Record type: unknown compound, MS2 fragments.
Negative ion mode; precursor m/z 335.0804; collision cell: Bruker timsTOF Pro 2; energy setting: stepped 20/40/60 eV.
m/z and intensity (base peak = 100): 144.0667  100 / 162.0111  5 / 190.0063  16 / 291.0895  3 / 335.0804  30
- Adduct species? [M-H]-
- Neutral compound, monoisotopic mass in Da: 336.0877
- Precursor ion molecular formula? C16H16ClN2O4-
- Propose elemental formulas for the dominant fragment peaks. 190.0063 C10H5ClNO-; 162.0111 C9H5ClN-; 144.0667 C6H10NO3-
- Fragment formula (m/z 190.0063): C10H5ClNO-
- To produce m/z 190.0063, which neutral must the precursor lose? C6H11NO3
- Candidate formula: C16H17ClN2O4
- What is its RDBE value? 9
- Functional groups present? carboxylic acid; amide; benzene ring; indole; aryl chloride
- SMILES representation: O=C(Cc1c[nH]c2ccc(Cl)cc12)NC1(C(=O)O)CCOCC1
